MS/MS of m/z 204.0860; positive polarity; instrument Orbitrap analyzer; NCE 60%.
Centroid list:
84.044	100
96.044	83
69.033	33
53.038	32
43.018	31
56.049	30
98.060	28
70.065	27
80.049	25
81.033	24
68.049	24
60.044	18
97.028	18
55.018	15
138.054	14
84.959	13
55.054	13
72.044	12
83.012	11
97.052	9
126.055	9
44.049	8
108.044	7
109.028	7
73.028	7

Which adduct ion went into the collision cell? [M+H-H2O]+. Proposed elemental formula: C8H15NO6. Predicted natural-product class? Carbohydrates / Aminosugars and aminoglycosides. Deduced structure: CC(=O)NC(C=O)C(O)C(O)C(O)CO. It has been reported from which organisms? Phaseolus vulgaris, Homo sapiens.
